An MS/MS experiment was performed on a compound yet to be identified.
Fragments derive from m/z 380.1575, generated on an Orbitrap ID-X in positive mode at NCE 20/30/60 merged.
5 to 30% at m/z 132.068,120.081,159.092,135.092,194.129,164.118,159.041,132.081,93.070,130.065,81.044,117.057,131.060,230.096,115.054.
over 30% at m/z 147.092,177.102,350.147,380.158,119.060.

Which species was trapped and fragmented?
[M+H]+
Neutral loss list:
CH2O (formaldehyde) to 350.147
So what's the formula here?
C19H20F3N3O2
Identify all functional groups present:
amide; benzene ring; imidazole; trifluoromethyl
Assigned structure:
O=C(Cc1ccc(C(F)(F)F)cc1)N1CCc2[nH]cnc2C12CCOCC2
